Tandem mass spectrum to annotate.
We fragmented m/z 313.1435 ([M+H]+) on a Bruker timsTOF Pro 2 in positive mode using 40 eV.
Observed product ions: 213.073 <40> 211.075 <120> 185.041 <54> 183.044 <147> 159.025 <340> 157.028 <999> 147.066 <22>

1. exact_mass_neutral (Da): 312.1353
2. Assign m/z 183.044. C7H8ClN4+
3. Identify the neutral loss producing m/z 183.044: C7H14O2
4. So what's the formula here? C14H21ClN4O2
5. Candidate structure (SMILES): Nc1ncnc(N2CCC(OCC3CCCO3)CC2)c1Cl
